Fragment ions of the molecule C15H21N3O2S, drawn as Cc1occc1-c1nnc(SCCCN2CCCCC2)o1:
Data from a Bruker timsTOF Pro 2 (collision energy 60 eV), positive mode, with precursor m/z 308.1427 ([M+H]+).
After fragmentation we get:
strong (>30%): 98.097
medium (5-30%): 70.066 84.081 87.986 96.082 116.017 124.112 126.129 158.100
weak (<5%): 73.011 88.022
